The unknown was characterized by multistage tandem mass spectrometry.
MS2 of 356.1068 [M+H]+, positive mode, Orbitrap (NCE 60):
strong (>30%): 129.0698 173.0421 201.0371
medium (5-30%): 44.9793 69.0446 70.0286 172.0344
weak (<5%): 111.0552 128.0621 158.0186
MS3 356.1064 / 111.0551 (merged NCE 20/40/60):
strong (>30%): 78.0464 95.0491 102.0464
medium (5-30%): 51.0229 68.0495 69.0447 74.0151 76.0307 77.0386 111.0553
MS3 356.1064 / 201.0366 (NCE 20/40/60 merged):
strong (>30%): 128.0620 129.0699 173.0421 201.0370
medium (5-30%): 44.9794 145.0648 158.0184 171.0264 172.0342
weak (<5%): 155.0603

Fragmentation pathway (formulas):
C18H18N3O3S+, minus C13H11NO2S gives C5H7N2O+
C18H18N3O3S+, minus C6H9N3O2 gives C12H9OS+
{"formula": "C18H17N3O3S", "smiles": "Cc1ccc(-c2ccsc2C(=O)N2CCN3C(=O)NC(=O)C3C2)cc1"}
